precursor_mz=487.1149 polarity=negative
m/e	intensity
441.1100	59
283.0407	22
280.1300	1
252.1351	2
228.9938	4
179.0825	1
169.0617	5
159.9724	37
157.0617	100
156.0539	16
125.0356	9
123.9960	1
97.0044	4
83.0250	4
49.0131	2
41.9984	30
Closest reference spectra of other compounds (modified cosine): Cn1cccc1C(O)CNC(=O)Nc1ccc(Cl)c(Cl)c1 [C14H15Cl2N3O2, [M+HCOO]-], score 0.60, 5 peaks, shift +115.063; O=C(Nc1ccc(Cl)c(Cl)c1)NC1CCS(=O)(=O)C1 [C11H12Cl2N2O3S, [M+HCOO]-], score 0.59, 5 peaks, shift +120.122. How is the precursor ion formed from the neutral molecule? [M+HCOO]-. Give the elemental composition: C19H24Cl2N4O4. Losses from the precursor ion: CH2O2 (formic acid from the adduct) to 441.1100. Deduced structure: Clc1cc(NC(=O)CN2CCC(N3CC(=O)N(CCOC)C3=O)CC2)ccc1Cl. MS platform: Orbitrap ID-X, MSn scans merged into one pseudo-MS2. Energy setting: merged NCE 15/20/40/60.
